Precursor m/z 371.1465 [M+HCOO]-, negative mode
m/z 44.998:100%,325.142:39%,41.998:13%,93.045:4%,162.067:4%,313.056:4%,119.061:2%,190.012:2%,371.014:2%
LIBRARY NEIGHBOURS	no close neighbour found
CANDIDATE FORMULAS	C15H28ClFO2S (+0.1 ppm), C16H18N6O2 (-2.5 ppm), C18H21F3O2 (-3.3 ppm), C10H23ClN6O4 (+4.2 ppm); 25 CHNOPSFCl formulas within 5 ppm
FORMULA	C16H18N6O2
PRECURSOR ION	C17H19N6O4-
FRAGMENTS	325.142 C16H17N6O2-; 162.067 C8H8N3O-; 93.045 C5H5N2-; 41.998 CNO-
NEUTRAL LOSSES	CH2O2 (formic acid from the adduct) to 325.142
SMILES	N1(C(=O)c2cncnc2C)CCN(c2ncccc2C(N)=O)CC1
INSTRUMENT	Orbitrap ID-X
COLLISION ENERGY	stepped or merged NCE 15/20/60
